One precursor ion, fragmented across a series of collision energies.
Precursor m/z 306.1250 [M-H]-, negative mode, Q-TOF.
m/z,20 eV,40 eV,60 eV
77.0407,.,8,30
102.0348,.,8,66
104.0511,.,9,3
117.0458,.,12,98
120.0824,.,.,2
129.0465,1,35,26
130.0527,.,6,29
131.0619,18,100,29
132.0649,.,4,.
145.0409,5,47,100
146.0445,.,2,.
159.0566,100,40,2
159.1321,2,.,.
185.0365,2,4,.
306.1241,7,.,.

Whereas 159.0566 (C9H7N2O-) is the most intense fragment under gentle conditions, 145.0409 (C8H5N2O-) prevails under harsh ones.
Which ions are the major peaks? 159.0566 C9H7N2O-; 145.0409 C8H5N2O-; 131.0619 C8H7N2-; 130.0527 C8H6N2-; 129.0465 C8H5N2-; 117.0458 C7H5N2-; 102.0348 C7H4N-. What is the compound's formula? C18H17N3O2. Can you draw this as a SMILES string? Cc1cc(C)cc(NC(=O)Cn2c(=O)cnc3ccccc32)c1.
